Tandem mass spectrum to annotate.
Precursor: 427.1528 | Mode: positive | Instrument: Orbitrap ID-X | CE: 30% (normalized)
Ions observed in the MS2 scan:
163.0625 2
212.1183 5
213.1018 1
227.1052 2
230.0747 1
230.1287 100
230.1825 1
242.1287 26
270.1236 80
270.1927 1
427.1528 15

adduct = [M+H]+
neutral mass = 426.1459
precursor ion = C22H24ClN4O3+
formula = C22H23ClN4O3
groups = amide; methoxy; aniline nitrogen; benzene ring; pyrimidine; aryl chloride
smiles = COc1ccc(NC(=O)Cn2c(Nc3cc(C)cc(C)c3)nc(C)cc2=O)cc1Cl
